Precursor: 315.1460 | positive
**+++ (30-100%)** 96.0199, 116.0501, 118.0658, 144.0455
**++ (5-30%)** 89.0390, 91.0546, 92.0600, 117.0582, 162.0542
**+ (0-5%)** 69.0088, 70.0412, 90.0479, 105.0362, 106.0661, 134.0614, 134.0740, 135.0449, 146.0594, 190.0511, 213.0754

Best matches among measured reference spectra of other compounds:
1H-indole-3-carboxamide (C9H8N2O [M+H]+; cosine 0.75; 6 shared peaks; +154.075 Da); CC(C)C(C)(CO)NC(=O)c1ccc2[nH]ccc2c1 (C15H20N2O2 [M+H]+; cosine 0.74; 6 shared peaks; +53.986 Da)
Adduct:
[M+H]+
Exact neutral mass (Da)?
314.1379
Which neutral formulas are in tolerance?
C16H18N4O3 (+2.7 ppm), C15H23ClN2O3 (-3.2 ppm), C13H22ClF3N2O (+4.6 ppm), C9H15FN10O2 (+7.6 ppm); 40 CHNOPSFCl formulas within 10 ppm
Determine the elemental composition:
C16H18N4O3
Fragmentation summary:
144.0455 C9H6NO+, 118.0658 C8H8N+, 96.0199 C3H2N3O+
Can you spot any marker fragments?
91.0546 = benzyl/tropylium
Groups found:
carboxylic acid, amide, benzene ring
Structure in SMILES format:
c12ccccc1C(C(=O)O)CN2C(=O)c1ncn(C(C)(C)C)n1
Instrument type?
Bruker timsTOF Pro 2
Energy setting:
60 eV
Collision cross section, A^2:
173.0
